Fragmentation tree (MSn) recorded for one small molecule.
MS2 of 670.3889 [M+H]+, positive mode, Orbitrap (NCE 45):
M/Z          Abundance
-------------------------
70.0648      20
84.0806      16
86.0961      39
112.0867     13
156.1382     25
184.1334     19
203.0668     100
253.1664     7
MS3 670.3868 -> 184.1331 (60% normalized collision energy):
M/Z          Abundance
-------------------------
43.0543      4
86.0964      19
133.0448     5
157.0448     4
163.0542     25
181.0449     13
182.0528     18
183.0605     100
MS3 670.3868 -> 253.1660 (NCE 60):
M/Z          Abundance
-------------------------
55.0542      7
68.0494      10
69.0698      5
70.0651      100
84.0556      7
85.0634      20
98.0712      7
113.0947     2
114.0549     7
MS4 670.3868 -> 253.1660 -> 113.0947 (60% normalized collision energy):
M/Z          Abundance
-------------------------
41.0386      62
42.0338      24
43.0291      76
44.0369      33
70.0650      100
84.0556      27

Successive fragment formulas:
C35H50F2N7O4+ -(C25H32F2N6O2)-> C10H18NO2+
C35H50F2N7O4+ -(C23H29F2N3O2)-> C12H21N4O2+ -(C7H10NO2)-> C5H11N3+
FORMULA	C35H49F2N7O4
SMILES	CCC(CC)(NC(=O)C(C)C)C(=O)NC(CCCN=C(N)N)C(=O)NC1(C(=O)NC(c2ccc(F)cc2)c2ccc(F)cc2)CCCC1
